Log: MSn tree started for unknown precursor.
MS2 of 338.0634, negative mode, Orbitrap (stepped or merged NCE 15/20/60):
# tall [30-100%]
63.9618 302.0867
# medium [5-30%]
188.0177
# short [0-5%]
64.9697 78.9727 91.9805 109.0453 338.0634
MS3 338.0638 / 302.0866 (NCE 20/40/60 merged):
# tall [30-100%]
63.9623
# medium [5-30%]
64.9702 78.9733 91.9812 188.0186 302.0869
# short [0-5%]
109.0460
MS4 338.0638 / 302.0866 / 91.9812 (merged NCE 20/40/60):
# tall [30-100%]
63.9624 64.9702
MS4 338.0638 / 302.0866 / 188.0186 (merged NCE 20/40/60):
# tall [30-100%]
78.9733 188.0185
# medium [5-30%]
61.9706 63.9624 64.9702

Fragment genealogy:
C13H18ClFNO4S-, minus ClH gives C13H17FNO4S-, minus C12H15FO2 gives CH2NO2S-
C13H18ClFNO4S-, minus ClH gives C13H17FNO4S-, minus C6H10O2 gives C7H7FNO2S-
ADDUCT: [M+Cl]-
FORMULA: C13H18FNO4S
SMILES: O=S(=O)(Cc1cccc(F)c1)NCC1(O)CCOCC1
